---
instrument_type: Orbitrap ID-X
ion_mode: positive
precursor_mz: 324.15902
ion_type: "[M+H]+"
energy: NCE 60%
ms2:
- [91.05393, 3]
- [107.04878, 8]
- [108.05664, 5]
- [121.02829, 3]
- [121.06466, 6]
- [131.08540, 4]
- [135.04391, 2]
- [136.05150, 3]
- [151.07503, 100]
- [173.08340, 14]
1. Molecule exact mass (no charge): 323.1521
2. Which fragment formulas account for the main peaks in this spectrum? 173.08340 C11H11NO+, 151.07503 C9H11O2+, 107.04878 C7H7O+
3. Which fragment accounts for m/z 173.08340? C11H11NO+
4. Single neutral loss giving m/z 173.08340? C9H11O2
5. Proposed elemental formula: C20H21NO3
6. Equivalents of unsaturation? 11
7. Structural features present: methoxy, benzene ring, pyridine
8. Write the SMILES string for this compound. COc1ccc(CCc2cc(=O)c3ccccc3n2C)cc1OC
